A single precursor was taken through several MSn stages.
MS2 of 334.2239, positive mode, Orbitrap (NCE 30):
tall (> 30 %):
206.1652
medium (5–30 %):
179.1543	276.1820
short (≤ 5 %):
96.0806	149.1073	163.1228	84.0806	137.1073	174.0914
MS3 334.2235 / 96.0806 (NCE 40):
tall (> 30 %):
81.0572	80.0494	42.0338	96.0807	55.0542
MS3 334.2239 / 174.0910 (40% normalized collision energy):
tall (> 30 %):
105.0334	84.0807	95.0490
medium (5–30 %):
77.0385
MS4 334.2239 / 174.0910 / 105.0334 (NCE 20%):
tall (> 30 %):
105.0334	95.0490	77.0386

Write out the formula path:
C17H28N5O2+, minus C11H18N4O2 gives C6H10N+
Adduct	[M+H]+
Formula	C17H27N5O2
Smiles	COC(C)c1noc(CN2CCCN(C3CCC(C#N)C3)CC2)n1
